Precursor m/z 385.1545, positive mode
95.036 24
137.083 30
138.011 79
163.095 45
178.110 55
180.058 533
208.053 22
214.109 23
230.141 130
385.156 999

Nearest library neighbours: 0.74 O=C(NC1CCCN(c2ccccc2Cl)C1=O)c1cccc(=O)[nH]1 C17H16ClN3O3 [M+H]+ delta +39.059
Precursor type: [M+H]+
What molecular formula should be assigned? C19H21ClN6O
How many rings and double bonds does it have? 12
Substance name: 1-(2-chlorophenyl)-3-{[5-(propan-2-yl)-[1,2,4]triazolo[1,5-a]pyrimidin-7-yl]amino}piperidin-2-one
Predicted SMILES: CC(C)c1cc(NC2CCCN(c3ccccc3Cl)C2=O)n2ncnc2n1
MS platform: Bruker timsTOF Pro 2
Energy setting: 20/40/60 eV combined
CCS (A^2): 194.2
